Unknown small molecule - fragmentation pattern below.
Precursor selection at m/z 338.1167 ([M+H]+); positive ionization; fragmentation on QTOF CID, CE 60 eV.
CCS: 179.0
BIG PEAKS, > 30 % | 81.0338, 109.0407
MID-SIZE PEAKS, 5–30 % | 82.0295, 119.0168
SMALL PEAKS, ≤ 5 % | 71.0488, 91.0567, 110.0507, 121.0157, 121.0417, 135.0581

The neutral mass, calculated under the [M+H]+ assumption, is 338.1167 - 1.0073 = 337.1094 Da.
Taking C15H19N3O4S from the 69 candidates at 10 ppm (-0.6 ppm error, RDBE 8).
Given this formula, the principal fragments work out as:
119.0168 C4H7O2S+, loss of C11H13N3O2
109.0407 C5H5N2O+, loss of C10H15NO3S
81.0338 C5H5O+, loss of C10H15N3O3S
For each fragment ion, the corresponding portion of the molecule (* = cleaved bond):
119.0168 *C1CCS(=O)(=O)C1
109.0407 *C(=O)c1cnn(*)c1C
81.0338 *Cc1ccoc1
Name: 1-(1,1-dioxo-1lambda6-thiolan-3-yl)-N-[(furan-3-yl)methyl]-N,5-dimethyl-1H-pyrazole-4-carboxamide; Formula: C15H19N3O4S; SMILES: Cc1c(C(=O)N(C)Cc2ccoc2)cnn1C1CCS(=O)(=O)C1
Be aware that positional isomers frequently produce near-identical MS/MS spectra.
